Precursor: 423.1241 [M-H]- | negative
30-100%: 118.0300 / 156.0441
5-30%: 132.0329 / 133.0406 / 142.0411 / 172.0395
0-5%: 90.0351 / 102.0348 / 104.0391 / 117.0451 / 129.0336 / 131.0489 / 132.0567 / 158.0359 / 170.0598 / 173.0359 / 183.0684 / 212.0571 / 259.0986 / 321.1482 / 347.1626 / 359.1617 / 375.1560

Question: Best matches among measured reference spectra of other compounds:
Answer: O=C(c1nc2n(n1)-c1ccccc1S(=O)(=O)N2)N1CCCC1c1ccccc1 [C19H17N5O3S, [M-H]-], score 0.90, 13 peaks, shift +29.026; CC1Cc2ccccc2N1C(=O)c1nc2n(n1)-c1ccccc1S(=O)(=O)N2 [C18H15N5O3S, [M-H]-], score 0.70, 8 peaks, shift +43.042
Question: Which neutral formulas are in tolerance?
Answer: C18H22F2N6S2 (-0.4 ppm), C20H20N6O3S (-0.9 ppm), C15H20F4N6O2S (+2.2 ppm), C11H19F2N10O4P (+4.1 ppm); 234 CHNOPSFCl formulas within 10 ppm
Question: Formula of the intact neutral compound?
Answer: C20H20N6O3S
Question: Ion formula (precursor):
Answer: C20H19N6O3S-
Question: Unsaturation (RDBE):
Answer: 14
Question: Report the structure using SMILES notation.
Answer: c1cccc2c1S(=O)(=O)Nc1nc(C(=O)N3CCN(C)CC3c3ccccc3)nn1-2
Question: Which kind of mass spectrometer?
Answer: Bruker timsTOF Pro 2
Question: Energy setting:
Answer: 60 eV
Question: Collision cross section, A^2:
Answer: 204.0
